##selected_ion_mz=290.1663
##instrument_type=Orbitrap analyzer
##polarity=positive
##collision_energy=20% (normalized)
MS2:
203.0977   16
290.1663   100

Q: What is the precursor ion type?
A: [M+H]+
Q: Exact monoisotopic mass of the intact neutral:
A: 289.1590
Q: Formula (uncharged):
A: C16H20FN3O
Q: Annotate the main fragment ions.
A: 203.0977 C12H12FN2+
Q: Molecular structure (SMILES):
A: CCN(C)C(=O)C(C)Nc1cc(C)nc2ccc(F)cc12
